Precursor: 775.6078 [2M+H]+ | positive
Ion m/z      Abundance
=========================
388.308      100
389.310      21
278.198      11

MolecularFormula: C22H37N5O. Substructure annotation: amide, pyrrolidine. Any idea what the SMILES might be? CCC1(C)CCN(c2nnc(C(=O)N3CCCC3)n2CCC(C)(C)C2CC2)C1. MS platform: Bruker timsTOF Pro 2. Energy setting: stepped 20/40/60 eV. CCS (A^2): 290.5.
